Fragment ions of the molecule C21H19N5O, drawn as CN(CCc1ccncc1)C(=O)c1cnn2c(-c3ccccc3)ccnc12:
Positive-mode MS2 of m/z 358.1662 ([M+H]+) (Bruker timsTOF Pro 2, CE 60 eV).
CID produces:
strong (>30%): 106.066 [C7H8N+] 140.051 194.072 [C12H8N3+] 222.067 [C13H8N3O+]
medium (5-30%): 115.056 128.051 153.046 167.062
